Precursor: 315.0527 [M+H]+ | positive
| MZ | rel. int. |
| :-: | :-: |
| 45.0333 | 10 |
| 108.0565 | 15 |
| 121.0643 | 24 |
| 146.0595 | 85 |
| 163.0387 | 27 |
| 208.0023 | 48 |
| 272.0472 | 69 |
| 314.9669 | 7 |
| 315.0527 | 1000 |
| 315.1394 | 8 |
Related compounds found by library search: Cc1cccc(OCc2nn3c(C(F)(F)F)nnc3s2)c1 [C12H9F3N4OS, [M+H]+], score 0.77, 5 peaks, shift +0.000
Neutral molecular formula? C16H11ClN2O3
Anyone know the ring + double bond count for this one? 12
Structure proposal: Clc1cccc(-c2nnc(-c3ccc4c(c3)OCCO4)o2)c1
Which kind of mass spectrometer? Orbitrap ID-X
Energy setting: 20% (normalized)
